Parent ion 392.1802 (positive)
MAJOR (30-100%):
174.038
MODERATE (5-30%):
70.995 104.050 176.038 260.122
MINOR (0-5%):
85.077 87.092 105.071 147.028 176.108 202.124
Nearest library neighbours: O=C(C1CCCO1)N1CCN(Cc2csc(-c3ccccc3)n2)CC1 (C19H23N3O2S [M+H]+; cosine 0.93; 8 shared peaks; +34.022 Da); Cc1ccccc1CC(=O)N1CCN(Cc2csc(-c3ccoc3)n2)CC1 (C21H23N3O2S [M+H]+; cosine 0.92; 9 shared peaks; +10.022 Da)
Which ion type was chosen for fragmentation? [M+H]+
Candidate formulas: C12H22FN9O5 (+0.3 ppm), C28H22FN (-1.8 ppm), C23H25N3OS (+2.8 ppm), C14H28F3N3O4S (-6.0 ppm); 95 CHNOPSFCl formulas within 10 ppm
What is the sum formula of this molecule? C23H25N3OS
Fragmentation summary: 260.122 C14H18N3S+; 174.038 C10H8NS+
In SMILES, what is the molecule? O=C(CCc1ccccc1)N1CCN(Cc2csc(-c3ccccc3)n2)CC1
Instrument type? Bruker timsTOF Pro 2
Energy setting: 40 eV
CCS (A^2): 196.6
